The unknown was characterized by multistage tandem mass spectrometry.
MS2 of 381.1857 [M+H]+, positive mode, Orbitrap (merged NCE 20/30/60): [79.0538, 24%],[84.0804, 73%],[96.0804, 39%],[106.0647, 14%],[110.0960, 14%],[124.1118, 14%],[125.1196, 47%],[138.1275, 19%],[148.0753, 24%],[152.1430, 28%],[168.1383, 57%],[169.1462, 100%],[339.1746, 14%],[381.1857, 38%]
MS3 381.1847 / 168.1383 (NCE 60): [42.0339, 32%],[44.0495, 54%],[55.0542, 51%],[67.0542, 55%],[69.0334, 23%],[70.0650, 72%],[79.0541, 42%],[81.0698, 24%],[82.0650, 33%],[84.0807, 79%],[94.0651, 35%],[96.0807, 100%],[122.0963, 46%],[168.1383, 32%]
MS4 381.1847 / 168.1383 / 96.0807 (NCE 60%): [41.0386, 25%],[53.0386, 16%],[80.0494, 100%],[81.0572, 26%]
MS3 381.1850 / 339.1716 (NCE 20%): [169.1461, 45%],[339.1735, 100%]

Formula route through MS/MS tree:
C19H29N2O4S+, minus C9H11NO3S gives C10H18NO+, minus C4H8O gives C6H10N+
C19H29N2O4S+, minus C2H2O gives C17H27N2O3S+
Which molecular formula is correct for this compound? C19H28N2O4S. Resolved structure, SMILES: CC(=O)Nc1cc(S(=O)(=O)N2CCCC(CC3CCOC3)C2)ccc1C.
